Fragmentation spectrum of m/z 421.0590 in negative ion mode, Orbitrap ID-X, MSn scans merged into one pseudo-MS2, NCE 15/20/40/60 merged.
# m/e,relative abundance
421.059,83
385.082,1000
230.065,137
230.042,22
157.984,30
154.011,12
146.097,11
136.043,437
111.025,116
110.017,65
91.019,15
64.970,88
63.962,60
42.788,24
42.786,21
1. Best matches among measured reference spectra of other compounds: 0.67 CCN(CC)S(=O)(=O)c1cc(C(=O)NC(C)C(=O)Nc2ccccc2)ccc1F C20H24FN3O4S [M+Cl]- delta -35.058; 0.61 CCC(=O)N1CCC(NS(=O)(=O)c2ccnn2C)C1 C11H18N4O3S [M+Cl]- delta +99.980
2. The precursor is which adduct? [M+Cl]-
3. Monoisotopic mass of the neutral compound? 386.0912
4. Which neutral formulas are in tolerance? C17H23ClN2O2S2 (+1.7 ppm), C13H22O11S (+3.4 ppm), C17H17F3N2O3S (-4.1 ppm); 90 CHNOPSFCl formulas within 5 ppm
5. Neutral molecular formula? C17H17F3N2O3S
6. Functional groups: amide; sulfonamide; benzene ring; aryl fluoride
7. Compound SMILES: CCC(C)NS(=O)(=O)c1ccc(F)c(C(=O)Nc2ccc(F)c(F)c2)c1
